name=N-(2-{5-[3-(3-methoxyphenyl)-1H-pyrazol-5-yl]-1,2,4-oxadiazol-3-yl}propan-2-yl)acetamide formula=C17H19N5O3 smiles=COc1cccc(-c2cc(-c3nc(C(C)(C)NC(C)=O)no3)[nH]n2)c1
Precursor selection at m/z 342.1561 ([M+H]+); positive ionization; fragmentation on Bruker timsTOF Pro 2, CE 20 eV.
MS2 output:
strong (>30%): 283.1200 [C15H15N4O2+] 201.0665 100.0763 [C5H10NO+] 342.1566 [C17H20N5O3+]
medium (5-30%): 300.1462 [C15H18N5O2+] 282.1356 [C15H16N5O+]
weak (<5%): 219.0772
Collision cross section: 188.6
